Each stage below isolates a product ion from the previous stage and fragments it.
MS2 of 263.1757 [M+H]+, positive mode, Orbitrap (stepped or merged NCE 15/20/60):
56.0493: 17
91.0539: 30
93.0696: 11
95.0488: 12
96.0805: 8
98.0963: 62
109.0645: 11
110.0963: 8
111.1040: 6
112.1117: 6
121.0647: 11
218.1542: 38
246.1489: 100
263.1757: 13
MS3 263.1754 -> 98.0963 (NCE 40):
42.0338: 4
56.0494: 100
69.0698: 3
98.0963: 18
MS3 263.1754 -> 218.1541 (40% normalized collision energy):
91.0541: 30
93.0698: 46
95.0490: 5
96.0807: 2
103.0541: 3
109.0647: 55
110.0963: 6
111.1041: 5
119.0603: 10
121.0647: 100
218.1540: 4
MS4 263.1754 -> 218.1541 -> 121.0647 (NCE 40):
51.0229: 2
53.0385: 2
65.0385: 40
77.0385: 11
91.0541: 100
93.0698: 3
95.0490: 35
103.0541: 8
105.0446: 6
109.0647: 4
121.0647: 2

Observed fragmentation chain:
C15H23N2O2+ -(C9H11NO2)-> C6H12N+
C15H23N2O2+ -(CH3NO)-> C14H20NO+ -(C6H11N)-> C8H9O+
Formula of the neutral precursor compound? C15H22N2O2. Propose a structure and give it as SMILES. c1(OCC(=O)N2CCC(C)CC2)cccc(CN)c1.
